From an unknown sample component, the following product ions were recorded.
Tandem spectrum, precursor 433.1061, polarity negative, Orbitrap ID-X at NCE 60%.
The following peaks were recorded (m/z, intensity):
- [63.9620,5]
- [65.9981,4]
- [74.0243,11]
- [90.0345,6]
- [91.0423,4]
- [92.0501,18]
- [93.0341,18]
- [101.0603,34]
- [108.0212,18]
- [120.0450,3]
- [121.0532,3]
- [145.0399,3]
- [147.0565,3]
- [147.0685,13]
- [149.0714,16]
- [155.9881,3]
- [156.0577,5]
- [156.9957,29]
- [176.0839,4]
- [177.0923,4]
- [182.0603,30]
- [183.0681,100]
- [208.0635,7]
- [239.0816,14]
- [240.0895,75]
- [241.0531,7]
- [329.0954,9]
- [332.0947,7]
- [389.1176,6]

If [M-H]- is correct, the neutral compound is 433.1061 + 1.0073 = 434.1134 Da.
My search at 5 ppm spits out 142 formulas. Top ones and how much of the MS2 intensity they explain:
C21H23FN2O3S2 -0.1 ppm, 99%
C13H19FN8O6S +0.3 ppm, 99%
C17H19F4N4O3P +0.7 ppm, 98%
C14H23N6O6PS -0.8 ppm, 99%
C20H22N2O7S -3.2 ppm, 100%
Formula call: C20H22N2O7S | -3.2 ppm | RDBE 11
Given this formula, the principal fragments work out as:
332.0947 C17H18NO4S-, loss of C3H3NO3
329.0954 C17H17N2O3S-, loss of C3H4O4
241.0531 C11H13O4S-, loss of C9H8N2O3
156.9957 C6H5O3S-, loss of C14H16N2O4
149.0714 C8H9N2O-, loss of C12H12O6S
101.0603 C5H9O2-, loss of C15H12N2O5S
93.0341 C6H5O-, loss of C14H16N2O6S
92.0501 C6H6N-, loss of C14H15NO7S
74.0243 C2H4NO2-, loss of C18H17NO5S; glycinate
Explained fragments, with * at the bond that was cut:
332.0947 *c1ccccc1NS(=O)(=O)c1ccc(OC(=O)C(C)(C)C)cc1
241.0531 *S(=O)(=O)c1ccc(OC(=O)C(C)(C)C)cc1
156.9957 *Oc1ccc(S(*)(=O)=O)cc1
149.0714 *CNC(=O)c1ccccc1N*
Structure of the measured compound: Sivelestat, C20H22N2O7S, CC(C)(C)C(=O)Oc1ccc(S(=O)(=O)Nc2ccccc2C(=O)NCC(=O)O)cc1.
What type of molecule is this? Benzene and substituted derivatives / Benzoic acids and derivatives
